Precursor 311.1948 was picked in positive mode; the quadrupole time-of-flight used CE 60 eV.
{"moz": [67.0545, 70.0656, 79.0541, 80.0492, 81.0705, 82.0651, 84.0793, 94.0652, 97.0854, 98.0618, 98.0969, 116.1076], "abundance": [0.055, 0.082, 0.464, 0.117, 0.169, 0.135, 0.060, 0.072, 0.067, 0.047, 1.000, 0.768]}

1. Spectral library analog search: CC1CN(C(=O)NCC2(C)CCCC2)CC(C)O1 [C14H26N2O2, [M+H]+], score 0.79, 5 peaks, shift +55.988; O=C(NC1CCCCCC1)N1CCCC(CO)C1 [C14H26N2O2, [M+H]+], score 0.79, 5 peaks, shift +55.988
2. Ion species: [M+H]+
3. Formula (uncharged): C14H25F3N2O2
4. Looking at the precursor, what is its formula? C14H26F3N2O2+
5. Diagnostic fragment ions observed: 84.0793 = tetrahydropyridinium (piperidine type)
6. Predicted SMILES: CC(C)(C)CC(NC(=O)N1CCC(CO)CC1)C(F)(F)F
